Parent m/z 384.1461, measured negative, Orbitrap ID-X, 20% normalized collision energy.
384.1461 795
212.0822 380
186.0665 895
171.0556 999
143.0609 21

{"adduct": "[M-H]-", "neutral_mass": "385.1539", "formula": "C22H19N5O2", "smiles": "O=C(NCCn1nc(-c2ccccc2)ccc1=O)c1cc(-c2ccccc2)n[nH]1"}
